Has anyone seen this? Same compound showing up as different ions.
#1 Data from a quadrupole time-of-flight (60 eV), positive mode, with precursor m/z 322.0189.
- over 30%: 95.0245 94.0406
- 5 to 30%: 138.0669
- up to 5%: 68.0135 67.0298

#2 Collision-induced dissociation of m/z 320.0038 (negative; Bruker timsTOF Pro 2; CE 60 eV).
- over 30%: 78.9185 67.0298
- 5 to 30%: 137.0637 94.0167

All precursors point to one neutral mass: 321.0116 from 322.0189 as [M+H]+, 321.0111 from 320.0038 as [M-H]-.
formula: C13H12BrN3O2
fragments: from the [M+H]+ precursor, 138.0669 C6H8N3O+, 95.0245 C4H3N2O+, 94.0406 C4H4N3+, 68.0135 C3H2NO+, 67.0298 C3H3N2+
smiles: O=C(c1cnc[nH]1)N1CCOc2ccc(Br)cc2C1
